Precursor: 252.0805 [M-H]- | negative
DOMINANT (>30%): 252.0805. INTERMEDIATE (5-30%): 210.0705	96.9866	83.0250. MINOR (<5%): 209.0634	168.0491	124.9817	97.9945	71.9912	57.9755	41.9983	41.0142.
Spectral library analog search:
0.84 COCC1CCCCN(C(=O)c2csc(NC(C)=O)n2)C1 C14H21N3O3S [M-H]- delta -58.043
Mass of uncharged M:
253.0885
From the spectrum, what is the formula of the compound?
C11H15N3O2S
Which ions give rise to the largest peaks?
210.0705 C9H12N3OS-; 124.9817 C4HN2OS-; 96.9866 C3HN2S-
What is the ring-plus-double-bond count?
6
Elucidated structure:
CC(=O)Nc1nc(C(=O)N2CCCCC2)cs1
Instrument:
Orbitrap ID-X
Energy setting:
merged NCE 20/45/60
